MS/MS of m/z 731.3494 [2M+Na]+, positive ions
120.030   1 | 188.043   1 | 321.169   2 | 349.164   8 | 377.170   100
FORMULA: C18H22N6O2
FRAGMENTS: 377.170 C18H22N6NaO2+
SMILES: Cc1nc(Cn2cc(C(=O)NCC(C)(C)Cc3ccccc3)nn2)no1
INSTRUMENT: Bruker timsTOF Pro 2
COLLISION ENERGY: 40 eV
CCS: 280.4
